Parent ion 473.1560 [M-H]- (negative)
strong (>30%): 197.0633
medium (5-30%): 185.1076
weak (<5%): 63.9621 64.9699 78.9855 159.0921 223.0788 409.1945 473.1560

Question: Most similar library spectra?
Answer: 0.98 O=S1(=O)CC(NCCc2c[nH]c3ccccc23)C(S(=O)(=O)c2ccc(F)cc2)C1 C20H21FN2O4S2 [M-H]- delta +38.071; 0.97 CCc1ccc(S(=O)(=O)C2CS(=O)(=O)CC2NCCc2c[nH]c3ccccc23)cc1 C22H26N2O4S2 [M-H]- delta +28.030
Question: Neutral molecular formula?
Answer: C24H30N2O4S2
Question: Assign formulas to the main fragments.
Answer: 223.0788 C12H15O2S-, 197.0633 C10H13O2S-, 185.1076 C12H13N2-, 64.9699 HO2S-
Question: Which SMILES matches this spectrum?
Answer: CC(C)(C)c1ccc(S(=O)(=O)C2CS(=O)(=O)CC2NCCc2c[nH]c3ccccc23)cc1
Question: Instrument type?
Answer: Orbitrap ID-X
Question: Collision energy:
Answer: NCE 20%
